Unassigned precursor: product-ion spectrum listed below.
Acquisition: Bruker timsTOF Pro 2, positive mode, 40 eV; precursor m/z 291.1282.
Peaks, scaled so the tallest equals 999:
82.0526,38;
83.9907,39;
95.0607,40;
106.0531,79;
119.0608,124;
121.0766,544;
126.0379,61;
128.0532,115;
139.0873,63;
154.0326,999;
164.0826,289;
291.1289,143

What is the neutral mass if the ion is [M+H]+? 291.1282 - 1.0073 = 290.1209 Da.
Entry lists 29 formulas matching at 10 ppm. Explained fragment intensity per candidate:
C11H19FN4O2S -1.2 ppm, 100%
C6H20ClFN8S +1.7 ppm, 85%
C14H18N4OS +2.7 ppm, 100%
C12H23N2O2PS -3.0 ppm, 88%
C11H16F2N4O3 +6.5 ppm, 96%
Tied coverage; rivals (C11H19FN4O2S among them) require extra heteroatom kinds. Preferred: C14H18N4OS, +2.7 ppm, RDBE 8.
My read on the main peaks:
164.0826 C8H10N3O+, loss of C6H9NS
154.0326 C7H8NOS+, loss of C7H11N3
128.0532 C6H10NS+, loss of C8H9N3O
121.0766 C7H9N2+, loss of C7H10N2OS
119.0608 C7H7N2+, loss of C7H12N2OS
These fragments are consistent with N-{5H,6H,7H,8H-imidazo[1,2-a]pyridin-6-yl}-2-(propan-2-yl)-1,3-thiazole-4-carboxamide, C14H18N4OS (CC(C)c1nc(C(=O)NC2CCc3nccn3C2)cs1).
